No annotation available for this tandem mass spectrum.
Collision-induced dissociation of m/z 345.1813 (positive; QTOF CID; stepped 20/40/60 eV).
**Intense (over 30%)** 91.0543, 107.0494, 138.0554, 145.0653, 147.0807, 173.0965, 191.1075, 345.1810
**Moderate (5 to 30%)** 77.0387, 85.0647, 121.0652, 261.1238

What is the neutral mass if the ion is [M+H]+? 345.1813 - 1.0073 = 344.1740 Da.
Neutral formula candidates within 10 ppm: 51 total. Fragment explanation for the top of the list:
C12H24N8O2S -0.8 ppm, 100%
C19H24N2O4 +1.2 ppm, 100%
C13H25N6O3P +4.2 ppm, 100%
C12H21FN8O3 +5.7 ppm, 100%
C18H27F2O2P +6.8 ppm, 89%
Parsimony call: C19H24N2O4 (+1.2 ppm, RDBE 9) beats C12H24N8O2S, which covers the fragments equally but needs more heteroatom kinds.
Here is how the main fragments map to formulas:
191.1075 C12H15O2+, loss of C7H10N2O2
173.0965 C12H13O+, loss of C7H12N2O3
147.0807 C10H11O+, loss of C9H14N2O3
145.0653 C10H9O+, loss of C9H16N2O3
107.0494 C7H7O+, loss of C12H18N2O3
Substructures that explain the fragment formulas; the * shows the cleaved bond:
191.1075 *Cc1cccc(OCC2CCCO2)c1
Formula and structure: C19H24N2O4; CCc1noc(C)c1C(=O)NCc1cccc(OCC2CCCO2)c1
